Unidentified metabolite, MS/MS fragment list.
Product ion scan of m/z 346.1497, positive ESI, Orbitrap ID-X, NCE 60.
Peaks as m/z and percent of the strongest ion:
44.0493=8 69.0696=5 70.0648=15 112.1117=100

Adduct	[M+H]+
Formula	C17H20FN5S
Groups	tertiary amine, thioether, benzene ring, piperidine, aryl fluoride
Smiles	n1nc(CN2CCC(C)CC2)n2c1SCC(c1ccc(F)cc1)=N2
